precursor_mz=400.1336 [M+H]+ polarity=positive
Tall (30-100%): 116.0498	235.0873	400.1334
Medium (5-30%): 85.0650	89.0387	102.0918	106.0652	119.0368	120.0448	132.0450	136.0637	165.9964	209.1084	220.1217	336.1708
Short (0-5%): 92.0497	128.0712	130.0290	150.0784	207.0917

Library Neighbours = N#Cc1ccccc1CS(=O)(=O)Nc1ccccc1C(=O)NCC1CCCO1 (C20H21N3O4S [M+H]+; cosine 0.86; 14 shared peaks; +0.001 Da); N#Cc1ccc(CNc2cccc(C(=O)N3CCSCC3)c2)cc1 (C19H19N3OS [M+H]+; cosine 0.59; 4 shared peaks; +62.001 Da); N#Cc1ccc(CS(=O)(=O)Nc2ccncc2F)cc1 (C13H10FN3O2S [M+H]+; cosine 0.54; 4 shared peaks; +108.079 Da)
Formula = C20H21N3O4S
Fragments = 165.9964 C7H4NO2S+; 136.0637 C7H8N2O+; 132.0450 C8H6NO+; 120.0448 C7H6NO+; 119.0368 C7H5NO+; 116.0498 C8H6N+; 102.0918 C5H12NO+; 89.0387 C7H5+
Smiles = N#Cc1ccc(CS(=O)(=O)Nc2ccccc2C(=O)NCC2CCCO2)cc1
Instrument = Bruker timsTOF Pro 2
Collision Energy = 20/40/60 eV combined
Ccs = 194.2
